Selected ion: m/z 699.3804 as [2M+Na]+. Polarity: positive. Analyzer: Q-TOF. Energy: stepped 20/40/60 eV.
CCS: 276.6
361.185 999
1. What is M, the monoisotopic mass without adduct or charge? 338.1954
2. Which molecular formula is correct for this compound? C16H26N4O4
3. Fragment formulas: 361.185 C16H26N4NaO4+
4. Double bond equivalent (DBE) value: 6
